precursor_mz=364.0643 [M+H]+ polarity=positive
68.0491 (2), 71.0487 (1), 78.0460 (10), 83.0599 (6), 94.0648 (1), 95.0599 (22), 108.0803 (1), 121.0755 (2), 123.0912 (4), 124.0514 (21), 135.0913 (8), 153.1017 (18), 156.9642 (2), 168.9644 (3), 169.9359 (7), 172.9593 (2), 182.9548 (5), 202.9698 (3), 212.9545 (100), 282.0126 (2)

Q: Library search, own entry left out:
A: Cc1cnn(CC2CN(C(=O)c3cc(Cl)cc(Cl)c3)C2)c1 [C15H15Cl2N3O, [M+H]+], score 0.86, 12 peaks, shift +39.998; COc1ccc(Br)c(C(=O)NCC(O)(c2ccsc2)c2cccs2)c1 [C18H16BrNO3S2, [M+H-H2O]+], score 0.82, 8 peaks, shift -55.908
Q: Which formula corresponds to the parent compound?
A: C16H18BrN3O2
Q: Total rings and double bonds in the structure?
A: 9
Q: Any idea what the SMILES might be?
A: COc1ccc(Br)c(C(=O)N2CC(Cn3cc(C)cn3)C2)c1
Q: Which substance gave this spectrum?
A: 1-{[1-(2-bromo-5-methoxybenzoyl)azetidin-3-yl]methyl}-4-methyl-1H-pyrazole
Q: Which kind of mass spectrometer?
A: Orbitrap ID-X
Q: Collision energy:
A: 60% (normalized)
